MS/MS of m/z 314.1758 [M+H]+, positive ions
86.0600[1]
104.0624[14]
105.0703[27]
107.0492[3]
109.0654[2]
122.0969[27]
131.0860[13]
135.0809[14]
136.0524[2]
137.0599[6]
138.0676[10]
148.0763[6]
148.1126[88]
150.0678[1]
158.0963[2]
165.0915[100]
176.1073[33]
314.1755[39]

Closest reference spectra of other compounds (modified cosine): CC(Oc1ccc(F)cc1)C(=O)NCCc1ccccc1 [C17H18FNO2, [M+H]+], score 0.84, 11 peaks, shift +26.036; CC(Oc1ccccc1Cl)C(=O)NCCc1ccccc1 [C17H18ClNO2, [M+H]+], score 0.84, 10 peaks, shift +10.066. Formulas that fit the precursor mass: C19H23NO3 (+2.3 ppm), C17H20FN5 (-5.6 ppm), C14H23F4NO2 (+6.5 ppm), C12H20FN7O2 (+7.3 ppm); 26 CHNOPSFCl formulas within 10 ppm. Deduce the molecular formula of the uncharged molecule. C19H23NO3. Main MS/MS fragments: 176.1073 C11H14NO+, 165.0915 C10H13O2+, 148.1126 C10H14N+. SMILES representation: COc1cc(C)ccc1OC(C)C(=O)NCCc1ccccc1. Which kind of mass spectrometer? Bruker timsTOF Pro 2. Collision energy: 20 eV. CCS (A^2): 176.1.
